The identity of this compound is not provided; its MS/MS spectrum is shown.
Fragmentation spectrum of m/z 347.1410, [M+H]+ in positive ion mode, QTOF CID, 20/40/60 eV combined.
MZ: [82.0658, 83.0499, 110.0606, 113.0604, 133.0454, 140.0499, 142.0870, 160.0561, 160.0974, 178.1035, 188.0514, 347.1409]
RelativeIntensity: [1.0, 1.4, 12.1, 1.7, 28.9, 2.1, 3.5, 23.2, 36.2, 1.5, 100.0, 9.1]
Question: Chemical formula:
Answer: C18H19FN2O4
Question: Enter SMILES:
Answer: COCC1(C(=O)O)CCN(C(=O)c2c[nH]cc2-c2ccc(F)cc2)C1
